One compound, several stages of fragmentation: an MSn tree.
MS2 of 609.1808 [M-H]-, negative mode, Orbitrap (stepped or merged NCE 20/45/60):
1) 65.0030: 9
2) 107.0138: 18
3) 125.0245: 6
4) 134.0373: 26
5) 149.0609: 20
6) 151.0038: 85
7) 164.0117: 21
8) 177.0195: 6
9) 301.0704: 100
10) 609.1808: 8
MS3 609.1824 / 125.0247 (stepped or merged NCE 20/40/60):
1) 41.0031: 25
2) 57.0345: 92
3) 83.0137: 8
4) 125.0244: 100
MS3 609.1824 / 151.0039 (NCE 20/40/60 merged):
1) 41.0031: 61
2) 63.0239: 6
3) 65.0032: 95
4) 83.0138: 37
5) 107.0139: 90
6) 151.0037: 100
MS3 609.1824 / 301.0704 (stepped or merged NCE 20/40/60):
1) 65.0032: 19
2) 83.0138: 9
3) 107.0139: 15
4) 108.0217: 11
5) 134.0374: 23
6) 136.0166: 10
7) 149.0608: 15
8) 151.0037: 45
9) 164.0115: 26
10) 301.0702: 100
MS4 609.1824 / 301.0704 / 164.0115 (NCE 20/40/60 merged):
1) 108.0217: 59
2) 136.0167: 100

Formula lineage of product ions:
C28H33O15-, minus C22H28O12 gives C6H5O3-
C28H33O15-, minus C21H30O11 gives C7H3O4-
C28H33O15-, minus C12H20O9 gives C16H13O6-, minus C8H9O2 gives C8H4O4-
formula	C28H34O15
class	Flavonoid glycosides
smiles	COc1cc(C2CC(=O)c3c(O)cc(OC4OC(CO)C(O)C(O)C4OC4OC(C)C(O)C(O)C4O)cc3O2)ccc1O
name	7-[(2-O-alpha-L-Rhamnopyranosyl-beta-D-glucopyranosyl)oxy]-4',5-dihydroxy-3'-methoxyflavanone
